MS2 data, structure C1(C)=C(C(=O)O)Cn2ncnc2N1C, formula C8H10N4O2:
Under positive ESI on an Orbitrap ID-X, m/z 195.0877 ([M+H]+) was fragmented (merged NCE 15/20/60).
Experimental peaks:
42.0336 3
68.0491 16
97.0506 7
111.0662 2
134.0585 2
135.0663 5
151.0978 12
177.0772 14
179.0565 6
195.0876 100
